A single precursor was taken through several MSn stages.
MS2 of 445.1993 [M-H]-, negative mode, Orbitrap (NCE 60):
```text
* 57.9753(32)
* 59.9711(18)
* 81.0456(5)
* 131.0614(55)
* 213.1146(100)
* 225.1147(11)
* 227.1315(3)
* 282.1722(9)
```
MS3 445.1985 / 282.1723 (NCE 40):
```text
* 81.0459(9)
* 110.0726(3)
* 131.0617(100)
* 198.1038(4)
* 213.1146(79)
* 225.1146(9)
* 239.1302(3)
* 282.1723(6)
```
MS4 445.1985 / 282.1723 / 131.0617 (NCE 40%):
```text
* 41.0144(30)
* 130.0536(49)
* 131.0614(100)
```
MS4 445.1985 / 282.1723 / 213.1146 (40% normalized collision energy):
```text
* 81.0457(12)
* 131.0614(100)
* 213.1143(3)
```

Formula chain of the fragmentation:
C24H25N6O3-, minus C8H5NO3 gives C16H20N5-, minus C8H13N3 gives C8H7N2-
C24H25N6O3-, minus C8H5NO3 gives C16H20N5-, minus C4H7N gives C12H13N4-
Molecular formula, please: C24H26N6O3. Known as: N-(2H-1,3-BENZODIOXOL-5-YL)-4-{6-METHYL-2-[(4-METHYLPHENYL)AMINO]PYRIMIDIN-4-YL}PIPERAZINE-1-CARBOXAMIDE. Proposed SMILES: Cc1ccc(Nc2nc(C)cc(N3CCN(C(=O)Nc4ccc5c(c4)OCO5)CC3)n2)cc1.
